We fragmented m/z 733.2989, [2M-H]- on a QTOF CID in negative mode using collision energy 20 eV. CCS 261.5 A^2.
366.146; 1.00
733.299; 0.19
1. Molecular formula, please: C20H21N3O4
2. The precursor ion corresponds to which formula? C40H41N6O8-
3. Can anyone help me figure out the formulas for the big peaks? 366.146 C20H20N3O4-
